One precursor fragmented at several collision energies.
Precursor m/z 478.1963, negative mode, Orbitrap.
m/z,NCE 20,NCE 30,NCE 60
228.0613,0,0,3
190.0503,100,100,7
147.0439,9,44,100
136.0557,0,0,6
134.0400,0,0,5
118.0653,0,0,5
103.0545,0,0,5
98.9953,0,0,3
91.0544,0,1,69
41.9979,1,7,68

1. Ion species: [M-H]-
2. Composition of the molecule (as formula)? C27H27F2N3O3
3. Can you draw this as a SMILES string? O=C(O)C(Cc1ccccc1)NC(=O)N1CCN(C(c2ccc(F)cc2)c2ccc(F)cc2)CC1
